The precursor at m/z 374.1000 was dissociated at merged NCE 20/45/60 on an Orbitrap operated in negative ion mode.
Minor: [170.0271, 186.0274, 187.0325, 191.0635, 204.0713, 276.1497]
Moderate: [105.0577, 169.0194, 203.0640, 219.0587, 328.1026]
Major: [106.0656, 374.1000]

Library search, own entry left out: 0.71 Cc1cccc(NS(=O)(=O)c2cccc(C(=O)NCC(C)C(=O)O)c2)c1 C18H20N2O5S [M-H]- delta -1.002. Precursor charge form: [M-H]-. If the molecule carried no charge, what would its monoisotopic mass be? 375.1075. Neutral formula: C18H21N3O2S2. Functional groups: aniline nitrogen; sulfonamide; benzene ring; thiophene; pyrazole. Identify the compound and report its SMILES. Cc1cccc(NS(=O)(=O)c2c(C)sc(C)c2-c2n[nH]c(C)c2C)c1. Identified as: 4-(3,4-DIMETHYL-1H-PYRAZOL-5-YL)-2,5-DIMETHYL-N-(3-METHYLPHENYL)THIOPHENE-3-SULFONAMIDE.
